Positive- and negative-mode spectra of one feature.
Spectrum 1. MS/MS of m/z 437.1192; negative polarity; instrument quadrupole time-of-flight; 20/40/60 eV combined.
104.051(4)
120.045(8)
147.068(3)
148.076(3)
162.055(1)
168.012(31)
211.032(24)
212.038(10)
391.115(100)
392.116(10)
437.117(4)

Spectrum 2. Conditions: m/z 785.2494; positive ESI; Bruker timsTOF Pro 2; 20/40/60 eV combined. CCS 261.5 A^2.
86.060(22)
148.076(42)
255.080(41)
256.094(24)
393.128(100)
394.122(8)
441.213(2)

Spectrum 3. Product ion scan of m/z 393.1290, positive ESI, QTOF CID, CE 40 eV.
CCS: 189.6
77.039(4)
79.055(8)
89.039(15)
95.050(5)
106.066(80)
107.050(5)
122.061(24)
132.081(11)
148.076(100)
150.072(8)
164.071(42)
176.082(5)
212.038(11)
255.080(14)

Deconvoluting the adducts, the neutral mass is 392.1210 from 437.1192 as [M+HCOO]-; 392.1211 from 785.2494 as [2M+H]+; 392.1217 from 393.1290 as [M+H]+.
So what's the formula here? C19H21FN2O4S. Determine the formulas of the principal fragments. from the [2M+H]+ precursor, 393.128 C19H22FN2O4S+; 255.080 C11H15N2O3S+; 148.076 C9H10NO+; 86.060 C4H8NO+. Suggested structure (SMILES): CC(=O)NCc1ccc(S(=O)(=O)N2CCOCC2c2cccc(F)c2)cc1.
